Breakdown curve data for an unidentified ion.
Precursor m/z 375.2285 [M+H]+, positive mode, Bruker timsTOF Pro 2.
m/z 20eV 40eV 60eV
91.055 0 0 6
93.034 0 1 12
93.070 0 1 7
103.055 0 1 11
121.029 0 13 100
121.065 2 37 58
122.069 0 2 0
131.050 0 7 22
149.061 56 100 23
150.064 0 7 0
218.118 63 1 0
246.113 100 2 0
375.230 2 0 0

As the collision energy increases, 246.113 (C14H16NO3+) gives way to 121.029 (C7H5O2+) as the dominant ion.
{"fragments": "246.113 C14H16NO3+; 218.118 C13H16NO2+; 149.061 C9H9O2+; 131.050 C9H7O+; 121.065 C8H9O+; 121.029 C7H5O2+; 103.055 C8H7+; 93.034 C6H5O+", "formula": "C21H30N2O4", "smiles": "CCOc1ccccc1C(=O)N1CCCC1C(=O)N1CCCC(OC)CC1"}
